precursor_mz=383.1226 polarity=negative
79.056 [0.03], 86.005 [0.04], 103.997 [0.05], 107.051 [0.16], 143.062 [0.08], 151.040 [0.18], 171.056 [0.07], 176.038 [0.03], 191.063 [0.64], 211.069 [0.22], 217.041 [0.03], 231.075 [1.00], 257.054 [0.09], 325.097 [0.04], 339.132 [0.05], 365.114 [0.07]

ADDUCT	[M-H]-
CANDIDATE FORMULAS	C18H19F3N2O4 (+0.5 ppm), C19H23F2O4P (-0.8 ppm), C15H20F4N2O5 (-2.5 ppm), C25H21O2P (+5.1 ppm), C18H25ClN2O3S (+6.3 ppm); 132 CHNOPSFCl formulas within 10 ppm
FORMULA	C18H19F3N2O4
RDBE	9
SMILES	Cc1ccc(C(=O)NCC(F)(F)F)cc1NC(=O)C1CC=CCC1C(=O)O
INSTRUMENT	Bruker timsTOF Pro 2
COLLISION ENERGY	40 eV
CCS	186.8
